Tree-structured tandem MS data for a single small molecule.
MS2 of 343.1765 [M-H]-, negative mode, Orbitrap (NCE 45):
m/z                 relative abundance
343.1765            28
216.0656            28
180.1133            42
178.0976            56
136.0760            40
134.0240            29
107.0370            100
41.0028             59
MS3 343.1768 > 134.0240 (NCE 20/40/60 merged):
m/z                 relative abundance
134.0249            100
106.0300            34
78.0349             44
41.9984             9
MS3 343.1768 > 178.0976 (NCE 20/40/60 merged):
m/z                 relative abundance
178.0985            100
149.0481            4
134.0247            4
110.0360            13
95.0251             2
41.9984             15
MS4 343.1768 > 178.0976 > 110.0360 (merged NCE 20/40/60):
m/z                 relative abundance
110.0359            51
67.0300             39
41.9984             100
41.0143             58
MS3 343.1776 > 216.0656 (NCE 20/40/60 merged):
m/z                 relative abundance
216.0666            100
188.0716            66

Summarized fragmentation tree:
C18H23N4O3- -(C11H19N3O)-> C7H4NO2-
C18H23N4O3- -(C9H11NO2)-> C9H12N3O- -(C5H8)-> C4H4N3O-
C18H23N4O3- -(C6H13N3)-> C12H10NO3-
{"formula": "C18H24N4O3", "smiles": "N(C(=O)C1CC(=O)NC(N2CCCCC2)=N1)c1ccc(OCC)cc1"}
